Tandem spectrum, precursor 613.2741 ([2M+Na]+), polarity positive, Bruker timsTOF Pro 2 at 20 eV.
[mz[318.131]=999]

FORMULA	C15H21NO5
FRAGMENTS	318.131 C15H21NNaO5+
